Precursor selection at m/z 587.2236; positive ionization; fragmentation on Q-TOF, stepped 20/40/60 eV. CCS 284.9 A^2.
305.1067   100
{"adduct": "[2M+Na]+", "neutral_mass": "282.1168", "formula": "C17H15FN2O"}
